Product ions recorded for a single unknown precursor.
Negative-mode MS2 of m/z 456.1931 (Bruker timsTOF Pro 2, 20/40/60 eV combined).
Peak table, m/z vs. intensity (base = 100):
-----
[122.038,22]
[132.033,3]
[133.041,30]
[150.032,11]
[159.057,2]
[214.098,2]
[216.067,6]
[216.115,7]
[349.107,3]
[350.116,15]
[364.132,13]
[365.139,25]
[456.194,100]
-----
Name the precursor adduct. [M-H]-
What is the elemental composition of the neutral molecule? C27H27N3O4
Name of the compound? 1-{1-[4-(benzyloxy)-3-methoxybenzoyl]piperidin-4-yl}-2,3-dihydro-1H-1,3-benzodiazol-2-one
Connectivity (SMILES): COc1cc(C(=O)N2CCC(n3c(=O)[nH]c4ccccc43)CC2)ccc1OCc1ccccc1
